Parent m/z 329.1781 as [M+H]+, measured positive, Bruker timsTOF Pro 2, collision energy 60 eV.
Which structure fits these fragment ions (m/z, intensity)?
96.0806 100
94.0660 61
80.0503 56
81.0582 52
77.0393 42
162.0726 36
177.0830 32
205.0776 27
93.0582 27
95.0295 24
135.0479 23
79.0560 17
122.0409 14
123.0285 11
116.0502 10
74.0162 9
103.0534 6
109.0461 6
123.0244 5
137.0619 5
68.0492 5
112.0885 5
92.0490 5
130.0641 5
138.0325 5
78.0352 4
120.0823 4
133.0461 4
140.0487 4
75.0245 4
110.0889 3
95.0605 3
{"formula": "C18H21FN4O", "smiles": "CC1(c2nnc(-c3cccc(F)c3)o2)CN(CC23CNCC2C3)C1"}
